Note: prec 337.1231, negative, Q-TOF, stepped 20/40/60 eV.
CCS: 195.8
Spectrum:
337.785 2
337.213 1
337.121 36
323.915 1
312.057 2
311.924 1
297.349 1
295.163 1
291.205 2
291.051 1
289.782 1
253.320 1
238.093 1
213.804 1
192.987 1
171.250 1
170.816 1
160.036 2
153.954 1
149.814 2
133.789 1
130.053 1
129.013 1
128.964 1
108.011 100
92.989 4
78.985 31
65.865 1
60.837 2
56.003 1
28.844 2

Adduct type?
[M-H]-
Formulas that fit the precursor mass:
C16H22N2O4S (+1.0 ppm), C19H21F3S (-3.6 ppm), C17H23O5P (+6.1 ppm), C12H22N2O9 (-6.4 ppm), C13H23ClF4O3 (+9.4 ppm); 66 CHNOPSFCl formulas within 10 ppm
Formula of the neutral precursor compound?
C16H22N2O4S
Give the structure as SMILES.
C(C(=O)NC1c2ccccc2CC12CCOCC2)S(=O)(=O)NC
